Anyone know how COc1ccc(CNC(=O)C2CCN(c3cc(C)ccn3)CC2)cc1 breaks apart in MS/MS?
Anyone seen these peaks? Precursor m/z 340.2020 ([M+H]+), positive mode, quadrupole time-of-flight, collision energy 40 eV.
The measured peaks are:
91.0551 / 2% <C7H7+>;
121.0655 / 100% <C8H9O+>;
121.0776 / 15% <C7H9N2+>;
147.0933 / 3% <C9H11N2+>;
173.1081 / 3% <C11H13N2+>;
175.1238 / 9% <C11H15N2+>;
185.1084 / 2% <C12H13N2+>;
203.1186 / 12% <C12H15N2O+>
CCS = 178.3
